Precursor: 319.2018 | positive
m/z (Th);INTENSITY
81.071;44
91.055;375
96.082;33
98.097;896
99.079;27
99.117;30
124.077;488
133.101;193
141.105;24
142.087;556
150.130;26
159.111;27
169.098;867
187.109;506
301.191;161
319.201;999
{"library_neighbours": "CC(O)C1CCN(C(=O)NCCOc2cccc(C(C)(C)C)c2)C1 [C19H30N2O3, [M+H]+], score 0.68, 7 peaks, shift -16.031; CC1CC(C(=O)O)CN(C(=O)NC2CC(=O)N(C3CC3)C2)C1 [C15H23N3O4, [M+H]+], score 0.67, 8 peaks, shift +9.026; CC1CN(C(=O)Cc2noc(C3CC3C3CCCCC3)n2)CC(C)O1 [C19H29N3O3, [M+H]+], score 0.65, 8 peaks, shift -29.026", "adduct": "[M+H]+", "formula": "C18H26N2O3", "fragments": "187.109 C8H15N2O3+, 169.098 C8H13N2O2+, 142.087 C7H12NO2+, 124.077 C7H10NO+, 98.097 C6H12N+", "smiles": "CC(CCc1ccccc1)NC(=O)C(=O)N1CCC(C(C)O)C1", "instrument": "Bruker timsTOF Pro 2", "collision_energy": "20 eV", "ccs": "172.4"}
